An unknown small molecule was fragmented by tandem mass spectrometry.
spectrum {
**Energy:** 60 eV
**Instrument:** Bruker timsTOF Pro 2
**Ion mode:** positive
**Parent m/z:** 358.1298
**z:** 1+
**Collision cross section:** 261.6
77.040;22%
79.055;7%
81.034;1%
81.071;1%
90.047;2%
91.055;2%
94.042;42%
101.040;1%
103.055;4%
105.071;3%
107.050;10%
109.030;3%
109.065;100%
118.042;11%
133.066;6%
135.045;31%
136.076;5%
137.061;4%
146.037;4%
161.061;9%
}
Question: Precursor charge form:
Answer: [M+H]+
Question: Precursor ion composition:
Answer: C19H20NO6+
Question: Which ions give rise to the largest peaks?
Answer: 135.045 C8H7O2+; 118.042 C8H6O+; 109.065 C7H9O+; 94.042 C6H6O+; 77.040 C6H5+
Question: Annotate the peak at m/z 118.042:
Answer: C8H6O+
Question: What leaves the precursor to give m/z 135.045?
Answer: C11H13NO4
Question: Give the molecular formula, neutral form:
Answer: C19H19NO6
Question: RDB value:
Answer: 11
Question: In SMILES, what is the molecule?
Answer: c1(OC)cccc(C(CC(=O)O)NC(=O)C2COc3ccccc3O2)c1
